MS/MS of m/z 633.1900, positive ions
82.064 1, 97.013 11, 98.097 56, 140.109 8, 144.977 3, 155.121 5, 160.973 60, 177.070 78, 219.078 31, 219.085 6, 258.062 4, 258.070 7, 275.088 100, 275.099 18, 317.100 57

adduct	[2M+H]+
formula	C13H20N2O3S2
smiles	CC(=O)N1CCC(CNS(=O)(=O)c2ccc(C)s2)CC1
instrument	Bruker timsTOF Pro 2
collision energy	60 eV
ccs	235.5
